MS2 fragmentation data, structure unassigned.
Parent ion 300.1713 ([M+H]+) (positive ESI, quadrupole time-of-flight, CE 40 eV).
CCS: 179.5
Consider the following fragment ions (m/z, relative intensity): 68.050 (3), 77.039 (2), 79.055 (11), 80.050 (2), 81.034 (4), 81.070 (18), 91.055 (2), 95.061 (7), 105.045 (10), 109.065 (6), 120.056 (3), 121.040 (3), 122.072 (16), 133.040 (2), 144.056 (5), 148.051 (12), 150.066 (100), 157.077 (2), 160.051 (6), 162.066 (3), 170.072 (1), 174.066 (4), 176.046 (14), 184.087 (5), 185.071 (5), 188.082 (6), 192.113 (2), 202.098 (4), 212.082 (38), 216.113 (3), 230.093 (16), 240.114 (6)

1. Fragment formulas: 230.093 C12H12N3O2+, 212.082 C12H10N3O+, 150.066 C7H8N3O+, 122.072 C6H8N3+, 81.070 C6H9+
2. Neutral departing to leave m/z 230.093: C5H10
3. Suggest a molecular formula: C17H21N3O2
4. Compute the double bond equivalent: 9
5. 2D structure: c1ccoc1-c1cc(NC(=O)C2CC23CCC3)n(C(C)C)n1
6. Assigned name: N-[3-(furan-2-yl)-1-(propan-2-yl)-1H-pyrazol-5-yl]spiro[2.3]hexane-1-carboxamide
